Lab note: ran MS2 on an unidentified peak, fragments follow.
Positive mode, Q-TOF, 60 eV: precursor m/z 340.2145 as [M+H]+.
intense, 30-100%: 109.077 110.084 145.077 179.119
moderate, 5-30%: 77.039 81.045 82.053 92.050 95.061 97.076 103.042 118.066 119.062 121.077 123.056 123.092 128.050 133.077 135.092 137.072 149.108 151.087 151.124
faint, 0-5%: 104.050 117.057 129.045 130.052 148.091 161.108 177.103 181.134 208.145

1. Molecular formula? C19H25N5O
2. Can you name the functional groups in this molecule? secondary amine; benzene ring; imidazole
3. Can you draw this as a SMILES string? CCn1ccnc1C1OCCCC1NCc1nc2ccccc2n1C
4. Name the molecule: (2S,3S)-2-(1-ethyl-1H-imidazol-2-yl)-N-[(1-methyl-1H-1,3-benzodiazol-2-yl)methyl]oxan-3-amine
